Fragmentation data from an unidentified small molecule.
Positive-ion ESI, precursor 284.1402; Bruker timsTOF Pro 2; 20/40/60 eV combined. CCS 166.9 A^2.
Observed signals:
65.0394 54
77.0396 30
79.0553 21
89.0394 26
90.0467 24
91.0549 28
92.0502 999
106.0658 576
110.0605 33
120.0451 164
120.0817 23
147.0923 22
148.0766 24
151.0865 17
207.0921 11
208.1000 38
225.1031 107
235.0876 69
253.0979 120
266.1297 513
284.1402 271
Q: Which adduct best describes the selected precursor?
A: [M+H]+
Q: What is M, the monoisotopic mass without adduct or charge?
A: 283.1321
Q: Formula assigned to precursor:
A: C16H18N3O2+
Q: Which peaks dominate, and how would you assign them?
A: 266.1297 C16H16N3O+; 106.0658 C7H8N+; 92.0502 C6H6N+
Q: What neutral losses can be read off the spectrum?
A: H2O (water) to 266.1297
Q: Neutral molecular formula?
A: C16H17N3O2
Q: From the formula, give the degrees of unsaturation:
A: 10
Q: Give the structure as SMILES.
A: CNC(=O)Cc1ccc(NC(=O)c2cccc(C)n2)cc1
